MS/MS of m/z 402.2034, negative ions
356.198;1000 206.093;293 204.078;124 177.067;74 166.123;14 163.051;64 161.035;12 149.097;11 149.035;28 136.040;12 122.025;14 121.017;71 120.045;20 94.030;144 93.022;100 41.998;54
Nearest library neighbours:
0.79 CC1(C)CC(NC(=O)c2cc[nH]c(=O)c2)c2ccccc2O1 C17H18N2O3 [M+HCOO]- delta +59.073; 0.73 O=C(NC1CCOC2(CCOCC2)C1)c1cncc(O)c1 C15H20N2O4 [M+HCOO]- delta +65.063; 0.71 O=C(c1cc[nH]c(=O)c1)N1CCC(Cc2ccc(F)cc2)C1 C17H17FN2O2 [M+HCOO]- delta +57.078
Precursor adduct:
[M+HCOO]-
What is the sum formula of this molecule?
C20H27N3O3
Major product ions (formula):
356.198 C20H26N3O3-, 206.093 C10H12N3O2-, 204.078 C10H10N3O2-, 177.067 C9H9N2O2-, 163.051 C8H7N2O2-, 121.017 C6H3NO2-, 94.030 C5H4NO-, 93.022 C5H3NO-
Mass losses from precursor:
CH2O2 (formic acid from the adduct) to 356.198
What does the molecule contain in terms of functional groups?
amide; pyridine; piperazine
Output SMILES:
O=C(c1ccc(=O)[nH]c1)N1CCN(C(=O)C2CC2C2CCCCC2)CC1
Instrument:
Orbitrap ID-X, MSn scans merged into one pseudo-MS2
Energy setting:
merged NCE 15/20/40/60
